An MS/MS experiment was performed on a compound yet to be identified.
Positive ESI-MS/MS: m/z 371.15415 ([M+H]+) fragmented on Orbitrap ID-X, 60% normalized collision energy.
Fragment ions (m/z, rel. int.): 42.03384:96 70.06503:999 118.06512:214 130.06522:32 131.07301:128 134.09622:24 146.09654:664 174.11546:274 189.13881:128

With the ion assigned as [M+H]+, the free molecule has mass 371.15415 - 1.0073 = 370.1469.
Mass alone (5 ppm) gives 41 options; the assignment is C19H22N4O2S, error +1.4 ppm, RDBE 11.
Product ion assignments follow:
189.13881 C12H17N2+, loss of C7H6N2O2S
174.11546 C11H14N2+, loss of C8H9N2O2S
146.09654 C10H12N+, loss of C9H11N3O2S
131.07301 C9H9N+, loss of C10H14N3O2S
130.06522 C9H8N+, loss of C10H15N3O2S
118.06512 C8H8N+, loss of C11H15N3O2S
70.06503 C4H8N+, loss of C15H15N3O2S
42.03384 C2H4N+, loss of C17H19N3O2S
Fragments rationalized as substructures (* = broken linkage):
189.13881 *CN1CCN(c2ccccc2C)CC1
174.11546 *N1CCN(c2ccccc2C)CC1
Note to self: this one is Cc1ccccc1N1CCN(CC2=NS(=O)(=O)c3ccccc3N2)CC1, C19H22N4O2S.
